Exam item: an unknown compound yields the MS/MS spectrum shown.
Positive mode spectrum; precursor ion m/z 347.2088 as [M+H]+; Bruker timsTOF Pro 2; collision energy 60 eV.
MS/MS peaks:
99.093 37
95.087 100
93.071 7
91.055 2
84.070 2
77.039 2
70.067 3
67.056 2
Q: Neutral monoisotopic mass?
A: 346.2005
Q: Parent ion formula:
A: C18H27N4O3+
Q: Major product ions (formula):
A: 99.093 C5H11N2+, 95.087 C7H11+, 93.071 C7H9+, 70.067 C4H8N+
Q: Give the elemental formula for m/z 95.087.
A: C7H11+
Q: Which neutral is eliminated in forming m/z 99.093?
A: C13H16N2O3
Q: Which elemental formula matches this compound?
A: C18H26N4O3
Q: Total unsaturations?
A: 8
Q: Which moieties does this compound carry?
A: amide, tertiary amine, piperazine
Q: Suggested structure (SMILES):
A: Cc1cc(NC(=O)CN2CCN(C(=O)C3CC4CCC3C4)CC2)no1
Q: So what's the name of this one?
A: 2-(4-{bicyclo[2.2.1]heptane-2-carbonyl}piperazin-1-yl)-N-(5-methyl-1,2-oxazol-3-yl)acetamide
